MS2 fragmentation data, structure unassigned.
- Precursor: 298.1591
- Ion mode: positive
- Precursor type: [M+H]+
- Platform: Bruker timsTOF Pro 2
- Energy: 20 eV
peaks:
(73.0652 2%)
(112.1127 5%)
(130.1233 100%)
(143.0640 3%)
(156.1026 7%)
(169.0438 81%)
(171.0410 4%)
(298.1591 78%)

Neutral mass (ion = [M+H]+): 298.1591 - 1.0073 = 297.1518 Da.
21 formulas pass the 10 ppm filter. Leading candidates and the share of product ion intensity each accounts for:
C14H23N3O2S +2.4 ppm, 98%
C13H25ClFNO3 +3.8 ppm, 93%
C12H25FNO4P +4.4 ppm, 98%
Parsimony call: C14H23N3O2S (+2.4 ppm, RDBE 5) beats C12H25FNO4P, which covers the fragments equally but needs more heteroatom kinds.
Top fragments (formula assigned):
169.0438 C7H9N2OS+, loss of C7H15NO
156.1026 C8H14NO2+, loss of C6H10N2S
130.1233 C7H16NO+, loss of C7H8N2OS
112.1127 C7H14N+, loss of C7H10N2O2S
Fragment-to-structure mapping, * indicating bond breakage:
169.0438 *C(=O)Nc1ncc(C(C)C)s1
156.1026 *C(=O)N1CC(C)OC(C)(C)C1
130.1233 *N1CC(C)OC(C)(C)C1
With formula C14H23N3O2S, the structure that explains the spectrum is CC1CN(C(=O)Nc2ncc(C(C)C)s2)CC(C)(C)O1.
